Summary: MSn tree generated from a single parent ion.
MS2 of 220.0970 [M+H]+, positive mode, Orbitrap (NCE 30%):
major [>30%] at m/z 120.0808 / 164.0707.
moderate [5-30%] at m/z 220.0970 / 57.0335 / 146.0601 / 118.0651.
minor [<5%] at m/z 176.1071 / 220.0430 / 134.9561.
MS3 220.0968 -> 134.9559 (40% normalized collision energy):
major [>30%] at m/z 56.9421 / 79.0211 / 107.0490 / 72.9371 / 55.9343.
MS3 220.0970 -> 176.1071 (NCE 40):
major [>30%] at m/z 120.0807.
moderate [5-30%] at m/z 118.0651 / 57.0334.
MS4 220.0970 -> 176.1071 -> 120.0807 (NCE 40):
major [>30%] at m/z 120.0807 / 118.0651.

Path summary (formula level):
C12H14NO3+ -(CO2)-> C11H14NO+ -(C3H4O)-> C8H10N+
1. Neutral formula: C12H13NO3
2. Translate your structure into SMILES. CCC(=O)N1CCc2cc(C(=O)O)ccc21
